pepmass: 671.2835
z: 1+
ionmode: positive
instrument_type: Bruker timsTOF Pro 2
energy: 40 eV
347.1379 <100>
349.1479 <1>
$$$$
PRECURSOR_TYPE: [2M+Na]+. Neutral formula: C19H20N2O3.
